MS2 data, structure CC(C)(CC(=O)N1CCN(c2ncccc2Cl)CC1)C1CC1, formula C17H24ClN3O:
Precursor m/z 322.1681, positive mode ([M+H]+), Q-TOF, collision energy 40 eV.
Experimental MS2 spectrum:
-----
155.0374   100 C7H8ClN2+
198.0803   23 C9H13ClN3+
83.0858   10 C6H11+
182.0488   7 C8H9ClN3+
181.0532   6 C9H10ClN2+
224.0593   4 C10H11ClN3O+
97.1016   3 C7H13+
-----
Collision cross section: 177.7
